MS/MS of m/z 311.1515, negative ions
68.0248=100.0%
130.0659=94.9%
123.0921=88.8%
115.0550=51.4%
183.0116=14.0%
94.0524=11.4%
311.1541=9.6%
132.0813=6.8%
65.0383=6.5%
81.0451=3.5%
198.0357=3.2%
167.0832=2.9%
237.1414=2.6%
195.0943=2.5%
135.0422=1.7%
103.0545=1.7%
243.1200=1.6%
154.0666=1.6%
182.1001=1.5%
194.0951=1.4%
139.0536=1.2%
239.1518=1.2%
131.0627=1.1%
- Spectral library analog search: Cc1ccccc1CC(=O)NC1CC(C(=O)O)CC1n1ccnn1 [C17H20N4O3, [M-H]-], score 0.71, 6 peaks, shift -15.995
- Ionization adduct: [M-H]-
- Candidate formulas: C17H20N4O2 (+0.5 ppm), C12H21ClN8 (+3.2 ppm), C12H20F4N4O (+4.7 ppm); 31 CHNOPSFCl formulas within 10 ppm
- what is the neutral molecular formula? C17H20N4O2
- Determine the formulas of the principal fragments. 132.0813 C9H10N-, 130.0659 C9H8N-, 115.0550 C9H7-, 94.0524 C5H6N2-, 81.0451 C4H5N2-, 68.0248 C2H2N3-, 65.0383 C5H5-
- What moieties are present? carboxylic acid; secondary amine; benzene ring
- SMILES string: O=C(O)C1CC(NC2CCc3ccccc32)C(n2ccnn2)C1
- What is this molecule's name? (3R,4S)-3-[(2,3-dihydro-1H-inden-1-yl)amino]-4-(1H-1,2,3-triazol-1-yl)cyclopentane-1-carboxylic acid
- Instrument: Bruker timsTOF Pro 2
- Which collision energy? 40 eV
- CCS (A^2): 188.9
